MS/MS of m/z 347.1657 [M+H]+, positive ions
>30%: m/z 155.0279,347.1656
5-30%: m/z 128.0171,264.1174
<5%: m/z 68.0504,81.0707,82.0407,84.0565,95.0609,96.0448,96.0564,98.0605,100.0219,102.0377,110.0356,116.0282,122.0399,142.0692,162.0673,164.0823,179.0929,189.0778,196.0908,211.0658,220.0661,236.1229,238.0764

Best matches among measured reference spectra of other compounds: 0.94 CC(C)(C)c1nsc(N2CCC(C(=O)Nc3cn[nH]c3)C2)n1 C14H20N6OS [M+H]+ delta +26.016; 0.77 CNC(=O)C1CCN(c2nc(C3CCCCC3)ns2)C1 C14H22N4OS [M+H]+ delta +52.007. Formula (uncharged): C16H22N6OS. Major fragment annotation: 264.1174 C13H18N3OS+; 110.0356 C4H4N3O+; 84.0565 C3H6N3+. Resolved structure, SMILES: O=C(Nc1cn[nH]c1)C1CCN(c2nc(C3CCCCC3)ns2)C1. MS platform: Bruker timsTOF Pro 2. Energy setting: stepped 20/40/60 eV. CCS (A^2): 190.6.
